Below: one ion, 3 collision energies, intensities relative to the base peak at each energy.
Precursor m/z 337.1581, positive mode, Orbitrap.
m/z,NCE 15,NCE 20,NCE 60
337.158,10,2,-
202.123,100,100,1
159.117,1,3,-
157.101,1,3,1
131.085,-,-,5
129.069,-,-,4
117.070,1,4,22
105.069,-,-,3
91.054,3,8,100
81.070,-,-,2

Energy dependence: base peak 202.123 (C13H16NO+) at low CE -> 91.054 (C7H7+) at high CE.
Q: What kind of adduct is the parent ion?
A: [M+H]+
Q: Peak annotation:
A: 202.123 C13H16NO+, 117.070 C9H9+, 91.054 C7H7+
Q: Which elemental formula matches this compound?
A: C17H24N2O3S
Q: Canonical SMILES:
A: O=C(NC1CCS(=O)(=O)C1)N1CCC(Cc2ccccc2)CC1
